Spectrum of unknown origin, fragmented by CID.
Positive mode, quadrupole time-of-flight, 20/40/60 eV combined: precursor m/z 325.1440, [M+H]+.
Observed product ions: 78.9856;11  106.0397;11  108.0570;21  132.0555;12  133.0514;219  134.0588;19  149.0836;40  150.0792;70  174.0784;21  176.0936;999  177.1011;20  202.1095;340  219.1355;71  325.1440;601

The [M+H]+ assignment implies a neutral mass of 325.1440 - 1.0073 = 324.1367 Da.
48 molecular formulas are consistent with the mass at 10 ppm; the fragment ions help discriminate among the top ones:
C13H20N6O2S -0.4 ppm, 100%
C11H14F2N10 -1.2 ppm, 99%
C15H21ClN4O2 +4.4 ppm, 99%
C14H21N4O3P +4.9 ppm, 99%
C13H20N6O2S and C11H14F2N10 tie on the fragments. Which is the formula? C13H20N6O2S (-0.4 ppm, RDBE 7).
My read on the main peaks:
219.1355 C10H15N6+, loss of C3H6O2S
202.1095 C10H12N5+, loss of C3H9NO2S
176.0936 C8H10N5+, loss of C5H11NO2S
133.0514 C6H5N4+, loss of C7H16N2O2S
Spectrum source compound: Cn1ncc2c(N3CCN(CCS(C)(=O)=O)CC3)ncnc21, C13H20N6O2S.
